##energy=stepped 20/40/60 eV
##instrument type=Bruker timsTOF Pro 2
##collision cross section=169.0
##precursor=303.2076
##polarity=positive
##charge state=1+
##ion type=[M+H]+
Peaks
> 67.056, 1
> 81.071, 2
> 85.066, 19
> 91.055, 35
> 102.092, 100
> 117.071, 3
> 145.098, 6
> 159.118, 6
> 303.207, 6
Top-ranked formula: C18H26N2O2
What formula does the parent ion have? C18H27N2O2+
What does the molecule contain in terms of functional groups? urea, benzene ring
Elucidated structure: O=C(NC1CCOCC1)NC1(Cc2ccccc2)CCCC1
